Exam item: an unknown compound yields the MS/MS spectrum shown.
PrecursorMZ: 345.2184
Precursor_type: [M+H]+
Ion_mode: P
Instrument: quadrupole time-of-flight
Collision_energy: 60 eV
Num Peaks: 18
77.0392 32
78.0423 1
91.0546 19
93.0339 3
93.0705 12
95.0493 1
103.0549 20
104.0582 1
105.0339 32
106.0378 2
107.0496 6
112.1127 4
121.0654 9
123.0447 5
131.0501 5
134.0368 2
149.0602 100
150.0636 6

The [M+H]+ assignment implies a neutral mass of 345.2184 - 1.0073 = 344.2111 Da.
26 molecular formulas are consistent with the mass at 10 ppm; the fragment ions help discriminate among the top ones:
C20H28N2O3 +3.3 ppm, 98%
C14H29N6O2P +6.3 ppm, 95%
C13H25FN8O2 +7.8 ppm, 95%
C17H30ClFN4 -9.2 ppm, 86%
Coverage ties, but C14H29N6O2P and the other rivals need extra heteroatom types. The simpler C20H28N2O3 is right (+3.3 ppm; RDBE 8).
Main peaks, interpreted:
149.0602 C9H9O2+, loss of C11H20N2O
123.0447 C7H7O2+, loss of C13H22N2O
121.0654 C8H9O+, loss of C12H20N2O2
107.0496 C7H7O+, loss of C13H22N2O2
105.0339 C7H5O+, loss of C13H24N2O2
103.0549 C8H7+, loss of C12H22N2O3
93.0705 C7H9+, loss of C13H20N2O3
91.0546 C7H7+, loss of C13H22N2O3; benzyl/tropylium
77.0392 C6H5+, loss of C14H24N2O3; phenyl
Portions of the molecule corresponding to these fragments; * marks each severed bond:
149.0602 *Cc1cccc2c1OCCO2
Our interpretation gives 1-cyclopropanecarbonyl-N-[(2,3-dihydro-1,4-benzodioxin-5-yl)methyl]-3-ethylpiperidin-4-amine (C20H28N2O3): CCC1CN(C(=O)C2CC2)CCC1NCc1cccc2c1OCCO2
FYI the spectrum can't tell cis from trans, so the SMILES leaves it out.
